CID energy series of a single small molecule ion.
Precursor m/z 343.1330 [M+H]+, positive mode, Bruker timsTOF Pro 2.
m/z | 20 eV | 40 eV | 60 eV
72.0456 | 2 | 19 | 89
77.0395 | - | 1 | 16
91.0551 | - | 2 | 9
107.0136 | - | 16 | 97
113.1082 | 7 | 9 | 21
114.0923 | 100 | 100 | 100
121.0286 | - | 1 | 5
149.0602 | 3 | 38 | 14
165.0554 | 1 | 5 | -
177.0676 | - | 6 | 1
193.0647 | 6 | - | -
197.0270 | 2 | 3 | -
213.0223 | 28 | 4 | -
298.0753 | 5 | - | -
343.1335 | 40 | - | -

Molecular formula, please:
C15H22N2O5S
Which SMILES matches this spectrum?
CN(C)C(=O)CCCNS(=O)(=O)c1ccc2c(c1)OCCCO2
Substance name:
4-(3,4-dihydro-2H-1,5-benzodioxepine-7-sulfonamido)-N,N-dimethylbutanamide
